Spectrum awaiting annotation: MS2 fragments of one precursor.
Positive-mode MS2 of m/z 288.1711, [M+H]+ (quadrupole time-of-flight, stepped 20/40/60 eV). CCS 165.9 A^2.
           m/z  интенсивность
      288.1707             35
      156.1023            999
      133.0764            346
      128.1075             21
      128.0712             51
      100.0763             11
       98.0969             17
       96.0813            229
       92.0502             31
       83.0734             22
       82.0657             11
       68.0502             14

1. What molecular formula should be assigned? C16H21N3O2
2. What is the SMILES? COC(=O)CN1CCCCC1c1nc2ccccc2n1C
